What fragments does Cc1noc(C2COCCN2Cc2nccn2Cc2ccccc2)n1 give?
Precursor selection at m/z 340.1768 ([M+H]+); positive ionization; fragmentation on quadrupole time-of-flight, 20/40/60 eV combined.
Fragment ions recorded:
91.055/100[C7H7+] 171.092/61[C11H11N2+] 256.145/16[C15H18N3O+] 340.177/14[C18H22N5O2+]
CCS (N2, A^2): 178.8
